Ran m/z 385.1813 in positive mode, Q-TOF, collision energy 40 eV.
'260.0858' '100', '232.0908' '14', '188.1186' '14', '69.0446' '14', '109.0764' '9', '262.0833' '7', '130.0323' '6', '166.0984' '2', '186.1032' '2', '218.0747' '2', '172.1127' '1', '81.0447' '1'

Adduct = [M+H]+
Neutral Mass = 384.1732
Formula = C19H24N6OS
Fragments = 260.0858 C13H14N3OS+; 232.0908 C12H14N3S+; 188.1186 C11H14N3+
Rdbe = 11
Smiles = C(=O)(CSc1nnc(C)n1-c1cc(C)ccc1C)NCCCn1cccn1
